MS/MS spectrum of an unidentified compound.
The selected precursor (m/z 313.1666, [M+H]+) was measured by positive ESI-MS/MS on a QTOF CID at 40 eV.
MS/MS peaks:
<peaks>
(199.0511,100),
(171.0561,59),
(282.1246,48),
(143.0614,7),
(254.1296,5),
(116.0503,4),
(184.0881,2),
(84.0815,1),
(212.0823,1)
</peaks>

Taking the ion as [M+H]+, the neutral mass is 313.1666 - 1.0073 = 312.1593 Da.
Filtering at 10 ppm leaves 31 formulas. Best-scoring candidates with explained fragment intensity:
C17H20N4O2 +2.2 ppm, 100%
C9H24N6O4S +4.3 ppm, 95%
C12H21ClN8 +5.0 ppm, 96%
We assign C17H20N4O2, which fits the MS/MS peaks best (+2.2 ppm; RDBE = 10).
Subformula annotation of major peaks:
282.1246 C16H16N3O2+, loss of methylamine (CH5N)
254.1296 C15H16N3O+, loss of C2H5NO
199.0511 C11H7N2O2+, loss of C6H14N2
171.0561 C10H7N2O+, loss of C7H14N2O
143.0614 C9H7N2+, loss of C8H14N2O2
116.0503 C8H6N+, loss of C9H15N3O2
Rough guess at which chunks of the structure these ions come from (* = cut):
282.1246 *CC1CCCN1C(=O)c1cccc(Oc2cnccn2)c1
199.0511 *C(=O)c1cccc(Oc2cnccn2)c1
171.0561 *c1cccc(Oc2cnccn2)c1
The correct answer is methyl({1-[3-(pyrazin-2-yloxy)benzoyl]pyrrolidin-2-yl}methyl)amine, C17H20N4O2, SMILES CNCC1CCCN1C(=O)c1cccc(Oc2cnccn2)c1.
